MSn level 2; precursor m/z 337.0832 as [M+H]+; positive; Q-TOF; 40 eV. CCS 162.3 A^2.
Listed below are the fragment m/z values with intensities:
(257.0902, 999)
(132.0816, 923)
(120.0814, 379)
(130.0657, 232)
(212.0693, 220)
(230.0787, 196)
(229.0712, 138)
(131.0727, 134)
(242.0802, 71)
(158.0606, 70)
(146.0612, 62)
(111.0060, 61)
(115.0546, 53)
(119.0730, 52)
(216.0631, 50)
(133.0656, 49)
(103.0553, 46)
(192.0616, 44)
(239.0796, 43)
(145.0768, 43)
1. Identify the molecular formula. C13H15F3N2O3S
2. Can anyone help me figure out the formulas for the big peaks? 257.0902 C12H12F3N2O+, 230.0787 C11H11F3NO+, 212.0693 C11H9F3N+, 131.0727 C9H9N+, 130.0657 C9H8N+
3. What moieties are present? amide; sulfonamide; benzene ring; trifluoromethyl
4. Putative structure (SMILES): C1c2cccc(NC(=O)CC(F)(F)F)c2CCN1S(C)(=O)=O
